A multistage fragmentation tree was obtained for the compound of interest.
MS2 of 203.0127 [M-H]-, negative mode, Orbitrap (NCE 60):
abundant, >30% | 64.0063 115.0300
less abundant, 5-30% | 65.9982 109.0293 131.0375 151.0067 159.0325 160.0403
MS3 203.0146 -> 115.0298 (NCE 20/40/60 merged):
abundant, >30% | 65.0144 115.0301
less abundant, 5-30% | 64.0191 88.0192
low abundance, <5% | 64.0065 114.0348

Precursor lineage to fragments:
C9H4ClN4- -(C2HClN2)-> C7H3N2-
- What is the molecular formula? C9H5ClN4
- Which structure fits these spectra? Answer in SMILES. c1c(Cl)cccc1NN=C(C#N)C#N
- Assigned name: cccp
